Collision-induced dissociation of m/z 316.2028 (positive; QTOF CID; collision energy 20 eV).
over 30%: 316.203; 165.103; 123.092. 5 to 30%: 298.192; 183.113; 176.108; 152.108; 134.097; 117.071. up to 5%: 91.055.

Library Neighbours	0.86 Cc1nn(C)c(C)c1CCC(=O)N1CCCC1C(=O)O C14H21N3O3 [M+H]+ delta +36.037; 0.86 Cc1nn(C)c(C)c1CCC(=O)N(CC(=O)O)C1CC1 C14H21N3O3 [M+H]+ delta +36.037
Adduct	[M+H]+
Formula	C18H25N3O2
Neutral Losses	H2O (water) to 298.192
Groups	amide; alcohol; benzene ring; pyrazole
Smiles	CC(CC(=O)NCC(O)Cc1ccccc1)c1c(C)n[nH]c1C
